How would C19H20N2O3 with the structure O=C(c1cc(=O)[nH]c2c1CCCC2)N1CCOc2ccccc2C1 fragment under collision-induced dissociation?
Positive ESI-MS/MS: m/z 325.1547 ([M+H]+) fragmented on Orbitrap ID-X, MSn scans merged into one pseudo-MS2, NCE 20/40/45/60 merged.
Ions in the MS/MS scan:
325.155 [100] C19H21N2O3+ | 150.091 [85] C9H12NO+ | 148.076 [43] C9H10NO+ | 176.071 [37] C10H10NO2+ | 219.113 [22] C12H15N2O2+ | 120.081 [19] C8H10N+ | 117.057 [15] C8H7N+ | 132.081 [10] C9H10N+ | 105.070 [8] C8H9+ | 103.054 [8] C8H7+ |
95.049 [7] C6H7O+ | 115.054 [6] C9H7+
